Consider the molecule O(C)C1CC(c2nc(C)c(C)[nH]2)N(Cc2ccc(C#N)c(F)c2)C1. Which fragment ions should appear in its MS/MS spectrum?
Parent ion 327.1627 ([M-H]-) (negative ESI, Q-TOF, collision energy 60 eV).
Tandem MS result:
strong (>30%): 100.0193 [C7H2N-] 120.0263 [C7H3FN-]
medium (5-30%): 66.0346 [C4H4N-] 74.0031 [C5N-] 95.0617 [C5H7N2-] 121.0773 [C7H9N2-] 134.0412 [C8H5FN-] 141.0460 [C9H5N2-] 159.0369 [C9H4FN2-] 167.0606 [C11H7N2-] 185.0513 [C11H6FN2-]
weak (<5%): 140.0510
